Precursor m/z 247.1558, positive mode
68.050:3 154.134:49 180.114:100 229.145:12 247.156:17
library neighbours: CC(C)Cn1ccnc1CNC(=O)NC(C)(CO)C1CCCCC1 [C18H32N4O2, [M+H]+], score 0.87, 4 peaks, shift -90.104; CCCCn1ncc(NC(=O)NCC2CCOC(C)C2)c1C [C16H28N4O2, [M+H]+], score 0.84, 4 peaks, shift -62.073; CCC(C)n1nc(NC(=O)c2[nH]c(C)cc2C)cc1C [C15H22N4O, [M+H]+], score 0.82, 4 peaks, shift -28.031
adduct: [M+H]+
neutral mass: 246.1481
formula: C13H18N4O
fragments: 229.145 C13H17N4+; 180.114 C9H14N3O+; 154.134 C8H16N3+; 68.050 C4H6N+
rdbe: 7
groups: amide; pyrazole
smiles: c1c(CCC(C)C)n[nH]c1NC(=O)c1ccc[nH]1
instrument: Bruker timsTOF Pro 2
collision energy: 20 eV
ccs: 164.4
